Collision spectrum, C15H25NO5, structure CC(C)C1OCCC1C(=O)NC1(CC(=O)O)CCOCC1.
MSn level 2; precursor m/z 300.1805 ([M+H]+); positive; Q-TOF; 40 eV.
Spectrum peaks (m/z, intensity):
67.055[139]
69.034[736]
69.071[223]
71.050[444]
77.039[161]
79.055[328]
83.050[272]
95.050[198]
95.086[999]
97.066[212]
97.102[169]
100.076[511]
107.050[141]
112.076[158]
113.060[751]
123.081[136]
125.060[503]
140.107[781]
141.092[169]
158.118[121]
Collision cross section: 169.3
